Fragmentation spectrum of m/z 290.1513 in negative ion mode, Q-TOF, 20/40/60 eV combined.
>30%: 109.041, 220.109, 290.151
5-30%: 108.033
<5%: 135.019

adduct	[M-H]-
formula	C15H21N3O3
precursor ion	C15H20N3O3-
fragments	220.109 C11H14N3O2-; 109.041 C5H5N2O-; 108.033 C5H4N2O-
smiles	CCCC(=O)N1CCCCC1C(=O)Nc1cnccc1O
